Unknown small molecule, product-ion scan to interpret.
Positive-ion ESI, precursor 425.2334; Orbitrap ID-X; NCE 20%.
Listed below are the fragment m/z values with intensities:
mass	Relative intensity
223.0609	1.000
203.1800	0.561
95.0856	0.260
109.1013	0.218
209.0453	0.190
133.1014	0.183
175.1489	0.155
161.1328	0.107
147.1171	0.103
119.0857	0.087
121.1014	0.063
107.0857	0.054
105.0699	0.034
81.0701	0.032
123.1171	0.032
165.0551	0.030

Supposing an [M+H-H2O]+ ion, M works out to 425.2334 + 17.0033 = 442.2367 Da.
5 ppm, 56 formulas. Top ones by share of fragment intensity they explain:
C23H35FO7 0.0 ppm, 100%
C27H38OS2 +0.6 ppm, 99%
C19H34N6O4S +1.0 ppm, 100%
C17H36F2N6OS2 +1.5 ppm, 100%
C26H34O6 +2.6 ppm, 100%
Result: C26H34O6 (+2.6 ppm, RDBE 10). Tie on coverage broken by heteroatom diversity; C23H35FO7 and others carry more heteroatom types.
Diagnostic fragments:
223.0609 C11H11O5+, loss of C15H22
209.0453 C10H9O5+, loss of C16H24
203.1800 C15H23+, loss of C11H10O5
175.1489 C13H19+, loss of C13H14O5
133.1014 C10H13+, loss of C16H20O5
109.1013 C8H13+, loss of C18H20O5
95.0856 C7H11+, loss of C19H22O5
This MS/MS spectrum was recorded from COc1cc2ccc(=O)oc2c(OC)c1OCC1C(C)=CCC2C(C)(C)C(O)CCC12C, which has the formula C26H34O6.
Biosynthetic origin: Shikimates and Phenylpropanoids > Coumarins > Simple coumarins
